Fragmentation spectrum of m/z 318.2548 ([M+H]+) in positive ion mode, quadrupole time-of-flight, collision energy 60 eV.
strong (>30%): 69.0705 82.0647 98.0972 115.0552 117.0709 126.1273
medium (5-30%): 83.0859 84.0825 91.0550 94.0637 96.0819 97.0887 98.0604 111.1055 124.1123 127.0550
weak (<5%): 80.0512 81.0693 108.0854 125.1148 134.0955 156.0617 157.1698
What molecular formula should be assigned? C19H31N3O. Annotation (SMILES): CCN1CCC(N(C)C(=O)CCC(N)c2ccccc2)C(C)C1. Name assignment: 4-amino-N-(1-ethyl-3-methylpiperidin-4-yl)-N-methyl-4-phenylbutanamide.
